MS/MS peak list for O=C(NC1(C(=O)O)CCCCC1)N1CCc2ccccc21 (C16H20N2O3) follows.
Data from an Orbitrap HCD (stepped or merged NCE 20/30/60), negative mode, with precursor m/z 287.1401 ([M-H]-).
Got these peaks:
{41.9981 = 24 <CNO->; 80.0500 = 3 <C5H6N->; 116.0500 = 33 <C8H6N->; 118.0658 = 20 <C8H8N->; 125.0602 = 21 <C7H9O2->; 168.0660 = 100 <C8H10NO3->; 287.1395 = 28 <C16H19N2O3->}
